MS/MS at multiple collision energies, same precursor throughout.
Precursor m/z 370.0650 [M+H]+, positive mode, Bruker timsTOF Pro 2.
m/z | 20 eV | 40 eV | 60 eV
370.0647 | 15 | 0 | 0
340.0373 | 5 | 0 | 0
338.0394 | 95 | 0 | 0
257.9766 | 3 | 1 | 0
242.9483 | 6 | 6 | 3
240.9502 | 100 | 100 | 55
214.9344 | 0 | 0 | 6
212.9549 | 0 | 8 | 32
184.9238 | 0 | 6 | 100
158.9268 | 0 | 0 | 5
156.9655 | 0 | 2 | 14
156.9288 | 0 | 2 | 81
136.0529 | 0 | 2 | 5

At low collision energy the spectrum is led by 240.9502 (C9H6BrO3+); at high energy, 184.9238 (C6H2BrO2+) takes over.
{"fragments": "338.0394 C15H17BrNO3+; 240.9502 C9H6BrO3+; 212.9549 C8H6BrO2+; 184.9238 C6H2BrO2+; 156.9655 C6H6Br+; 156.9288 C5H2BrO+", "formula": "C16H20BrNO4", "smiles": "COC1(C(C)NC(=O)c2cc(Br)c3c(c2)OCCO3)CCC1"}
